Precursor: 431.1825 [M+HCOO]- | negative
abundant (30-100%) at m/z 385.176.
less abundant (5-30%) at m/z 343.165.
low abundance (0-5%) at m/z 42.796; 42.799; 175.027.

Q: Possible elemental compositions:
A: C21H26N2O5 (+0.3 ppm), C27H24F2 (-0.8 ppm), C18H30ClF3O3 (+1.9 ppm), C14H29ClF2N6S (+3.1 ppm), C12H25F3N8OS (+4.9 ppm); 42 CHNOPSFCl formulas within 5 ppm
Q: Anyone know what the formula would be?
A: C21H26N2O5
Q: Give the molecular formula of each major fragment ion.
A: 385.176 C21H25N2O5-; 343.165 C19H23N2O4-
Q: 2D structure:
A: COc1ccc(CC(C)(C)NCC(O)c2cc(O)cc3c2OCC(=O)N3)cc1
Q: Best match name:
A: Olodaterol
Q: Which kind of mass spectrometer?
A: Orbitrap ID-X
Q: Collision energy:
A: NCE 20%
